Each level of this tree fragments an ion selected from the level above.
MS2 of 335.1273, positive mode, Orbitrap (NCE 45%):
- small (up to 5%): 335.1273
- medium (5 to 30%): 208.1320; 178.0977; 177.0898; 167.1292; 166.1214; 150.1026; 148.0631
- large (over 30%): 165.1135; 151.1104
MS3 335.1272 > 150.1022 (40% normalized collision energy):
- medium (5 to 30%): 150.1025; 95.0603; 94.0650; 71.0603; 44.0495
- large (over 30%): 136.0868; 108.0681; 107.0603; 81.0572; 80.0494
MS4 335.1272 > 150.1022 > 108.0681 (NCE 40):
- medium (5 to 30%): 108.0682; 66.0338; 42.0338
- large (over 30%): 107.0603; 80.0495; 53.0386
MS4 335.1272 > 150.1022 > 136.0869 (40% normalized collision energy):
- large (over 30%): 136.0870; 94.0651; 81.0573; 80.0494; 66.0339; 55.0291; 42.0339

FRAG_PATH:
C16H20ClN4O2+ -(C8H8ClNO2)-> C8H12N3+ -(C2H4N)-> C6H8N2+
C16H20ClN4O2+ -(C8H8ClNO2)-> C8H12N3+ -(CH2)-> C7H10N3+
1. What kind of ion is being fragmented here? [M+H]+
2. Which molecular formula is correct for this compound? C16H19ClN4O2
3. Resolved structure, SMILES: Cc1cc(CNC(=O)COc2ccc(Cl)cc2)nc(N(C)C)n1
